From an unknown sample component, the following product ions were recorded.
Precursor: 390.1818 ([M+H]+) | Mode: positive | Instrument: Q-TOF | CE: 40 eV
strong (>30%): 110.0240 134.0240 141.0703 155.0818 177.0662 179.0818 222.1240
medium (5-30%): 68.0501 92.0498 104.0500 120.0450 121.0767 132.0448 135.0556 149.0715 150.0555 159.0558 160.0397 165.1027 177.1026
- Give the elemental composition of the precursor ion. C23H24N3O3+
- Fragment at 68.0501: C4H6N+
- Going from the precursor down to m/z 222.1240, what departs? C12H8O
- Formula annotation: C23H23N3O3
- Structural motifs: amide, benzene ring, pyrrolidine
- Chemical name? N,N-dimethyl-5-{2-[2-(naphthalen-2-yl)acetyl]-2-azabicyclo[2.1.1]hexan-5-yl}-1,3-oxazole-4-carboxamide
- What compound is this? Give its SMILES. CN(C)C(=O)c1ncoc1C1C2CC1N(C(=O)Cc1ccc3ccccc3c1)C2
